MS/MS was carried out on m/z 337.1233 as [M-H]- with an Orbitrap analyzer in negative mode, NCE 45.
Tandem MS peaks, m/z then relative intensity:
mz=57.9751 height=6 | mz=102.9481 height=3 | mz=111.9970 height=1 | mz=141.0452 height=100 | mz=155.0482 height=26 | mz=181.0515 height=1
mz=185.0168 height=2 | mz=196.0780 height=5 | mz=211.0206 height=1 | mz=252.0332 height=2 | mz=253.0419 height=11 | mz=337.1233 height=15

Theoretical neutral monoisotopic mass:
338.1314
Precursor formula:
C17H17N6S-
What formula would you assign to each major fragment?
253.0419 C12H7N5S-
m/z 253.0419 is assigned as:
C12H7N5S-
What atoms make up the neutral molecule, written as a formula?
C17H18N6S
Structural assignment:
c1ccc2[nH]c(-c3nn4c(CN5CCCCC5)nnc4s3)cc2c1
